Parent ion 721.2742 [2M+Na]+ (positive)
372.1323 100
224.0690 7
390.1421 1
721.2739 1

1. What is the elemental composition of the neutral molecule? C20H19N3O3
2. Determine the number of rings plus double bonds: 13
3. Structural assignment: COc1cccc(-c2noc(C3Cc4ccccc4CN3C(C)=O)n2)c1
4. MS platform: Bruker timsTOF Pro 2
5. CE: stepped 20/40/60 eV
6. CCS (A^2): 256.8
